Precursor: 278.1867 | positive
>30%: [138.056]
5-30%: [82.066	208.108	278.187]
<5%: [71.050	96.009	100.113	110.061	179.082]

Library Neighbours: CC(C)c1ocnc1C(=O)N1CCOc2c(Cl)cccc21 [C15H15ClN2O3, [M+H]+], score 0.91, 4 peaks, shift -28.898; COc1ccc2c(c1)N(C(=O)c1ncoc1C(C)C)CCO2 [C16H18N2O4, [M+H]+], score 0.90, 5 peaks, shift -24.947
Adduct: [M+H]+
Candidate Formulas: C8H23N9S (-1.0 ppm), C15H23N3O2 (+1.4 ppm), C12H24FN3O3 (-2.7 ppm), C10H24ClN7 (+4.5 ppm), C14H28ClNO2 (-5.2 ppm); 7 CHNOPSFCl formulas within 10 ppm
Formula: C15H23N3O2
Precursor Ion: C15H24N3O2+
Fragments: 208.108 C10H14N3O2+; 138.056 C7H8NO2+; 82.066 C5H8N+
Rdbe: 6
Groups: amide; nitrile
Smiles: CC(C)c1ocnc1C(=O)N(CCC#N)CC(C)(C)C
Instrument: Bruker timsTOF Pro 2
Collision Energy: stepped 20/40/60 eV
Ccs: 164.1
